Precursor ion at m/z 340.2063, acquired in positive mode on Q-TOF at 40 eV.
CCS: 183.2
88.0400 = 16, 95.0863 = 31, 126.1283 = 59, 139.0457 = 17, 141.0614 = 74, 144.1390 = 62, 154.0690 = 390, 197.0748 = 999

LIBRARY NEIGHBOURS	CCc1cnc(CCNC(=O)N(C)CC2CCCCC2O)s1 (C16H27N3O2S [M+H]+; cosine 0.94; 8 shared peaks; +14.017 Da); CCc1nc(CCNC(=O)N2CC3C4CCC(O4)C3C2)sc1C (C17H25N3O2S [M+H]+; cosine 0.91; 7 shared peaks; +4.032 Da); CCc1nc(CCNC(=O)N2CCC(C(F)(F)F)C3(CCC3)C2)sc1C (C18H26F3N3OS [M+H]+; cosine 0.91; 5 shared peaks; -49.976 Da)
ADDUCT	[M+H]+
NEUTRAL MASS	339.1980
CANDIDATE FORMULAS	C12H24F3N7O (-1.2 ppm), C17H26F5N (+1.4 ppm), C17H29N3O2S (+2.9 ppm), C14H28ClF2N5 (-3.3 ppm), C19H27F2NO2 (-5.8 ppm); 27 CHNOPSFCl formulas within 10 ppm
FORMULA	C17H29N3O2S
FRAGMENTS	197.0748 C9H13N2OS+; 154.0690 C8H12NS+; 144.1390 C8H18NO+; 141.0614 C7H11NS+; 126.1283 C8H16N+
SMILES	CCc1nc(CCNC(=O)N(C)CC2CCCCC2O)sc1C
